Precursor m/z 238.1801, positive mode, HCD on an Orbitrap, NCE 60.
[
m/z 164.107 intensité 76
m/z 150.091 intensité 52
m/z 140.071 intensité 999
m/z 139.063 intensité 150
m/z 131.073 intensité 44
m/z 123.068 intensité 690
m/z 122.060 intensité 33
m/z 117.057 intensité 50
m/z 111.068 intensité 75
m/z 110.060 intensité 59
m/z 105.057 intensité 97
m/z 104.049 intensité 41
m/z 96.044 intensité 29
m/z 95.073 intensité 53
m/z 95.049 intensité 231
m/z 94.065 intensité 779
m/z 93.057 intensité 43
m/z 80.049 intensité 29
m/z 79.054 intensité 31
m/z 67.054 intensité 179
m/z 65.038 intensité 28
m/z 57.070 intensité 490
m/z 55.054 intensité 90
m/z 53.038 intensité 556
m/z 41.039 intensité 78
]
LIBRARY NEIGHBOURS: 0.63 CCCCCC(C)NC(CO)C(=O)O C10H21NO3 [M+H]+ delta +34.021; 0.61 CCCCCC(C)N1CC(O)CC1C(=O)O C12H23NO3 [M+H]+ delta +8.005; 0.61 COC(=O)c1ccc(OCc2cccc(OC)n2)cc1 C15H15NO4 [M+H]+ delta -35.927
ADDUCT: [M+H]+
NEUTRAL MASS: 237.1729
CANDIDATE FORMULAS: C14H23NO2 (-0.2 ppm), C7H23N7S (-3.1 ppm), C9H24ClN5 (+3.4 ppm)
FORMULA: C14H23NO2
FRAGMENTS: 140.071 C7H10NO2+, 139.063 C7H9NO2+, 123.068 C7H9NO+, 105.057 C7H7N+, 94.065 C6H8N+, 57.070 C4H9+, 55.054 C4H7+, 53.038 C4H5+
GROUPS: pyridine
SMILES: On1c(CC(C)CC(C)(C)C)cc(C)cc1=O
NAME: Piroctone
